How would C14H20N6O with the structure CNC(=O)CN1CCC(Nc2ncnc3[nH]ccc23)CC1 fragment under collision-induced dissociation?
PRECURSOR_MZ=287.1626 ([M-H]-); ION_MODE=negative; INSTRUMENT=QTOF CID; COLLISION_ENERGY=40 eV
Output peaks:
above 30% of base peak:
132.0429 133.0539
5-30%:
91.0290 105.0333 106.0403 118.0448 131.0351 159.0669 216.1232
below 5%:
287.1621
CCS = 180.8
